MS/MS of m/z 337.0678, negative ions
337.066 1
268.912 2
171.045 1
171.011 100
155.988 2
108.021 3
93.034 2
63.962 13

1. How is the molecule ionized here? [M-H]-
2. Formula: C15H18N2O3S2
3. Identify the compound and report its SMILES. C(C)(=NNS(=O)(=O)c1ccc(OC)cc1)c1ccc(CC)s1
4. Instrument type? Orbitrap ID-X
5. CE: NCE 15/20/60 merged
